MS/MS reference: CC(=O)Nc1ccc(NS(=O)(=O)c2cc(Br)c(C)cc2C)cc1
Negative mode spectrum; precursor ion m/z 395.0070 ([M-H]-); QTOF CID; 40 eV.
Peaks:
77.9671   2 (NO2S-)
78.9200   100 (Br-)
106.0537   4 (C6H6N2-)
148.0629   31 (C8H8N2O-)
149.0720   60 (C8H9N2O-)
208.1008   2
246.9438   6 (C8H8BrO2S-)
395.0066   100 (C16H16BrN2O3S-)
